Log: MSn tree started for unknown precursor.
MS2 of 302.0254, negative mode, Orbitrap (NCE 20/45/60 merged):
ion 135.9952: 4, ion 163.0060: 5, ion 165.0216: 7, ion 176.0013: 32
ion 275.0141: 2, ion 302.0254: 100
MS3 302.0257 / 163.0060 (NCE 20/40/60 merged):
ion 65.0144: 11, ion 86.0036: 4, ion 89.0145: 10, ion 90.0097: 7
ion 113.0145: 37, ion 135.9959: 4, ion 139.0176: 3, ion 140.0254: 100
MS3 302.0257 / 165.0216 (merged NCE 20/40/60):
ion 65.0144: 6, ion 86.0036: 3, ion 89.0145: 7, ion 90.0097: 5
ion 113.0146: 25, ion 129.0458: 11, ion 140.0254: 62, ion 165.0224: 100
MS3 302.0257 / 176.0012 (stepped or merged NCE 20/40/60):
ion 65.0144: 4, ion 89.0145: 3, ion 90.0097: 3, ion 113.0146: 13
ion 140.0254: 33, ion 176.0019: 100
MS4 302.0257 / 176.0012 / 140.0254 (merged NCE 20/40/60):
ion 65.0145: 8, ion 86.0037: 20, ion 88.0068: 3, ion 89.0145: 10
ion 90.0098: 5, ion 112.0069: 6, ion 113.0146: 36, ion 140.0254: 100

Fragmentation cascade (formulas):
C15H10Cl2N3-, minus C7H6ClN gives C8H4ClN2-
C15H10Cl2N3-, minus C7H4ClN gives C8H6ClN2-
C15H10Cl2N3-, minus C7H7Cl gives C8H3ClN3-, minus ClH gives C8H2N3-
1. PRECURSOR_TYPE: [M-H]-
2. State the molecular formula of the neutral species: C15H11Cl2N3
3. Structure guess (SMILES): Clc1ccc(CNc2ncnc3ccc(Cl)cc23)cc1
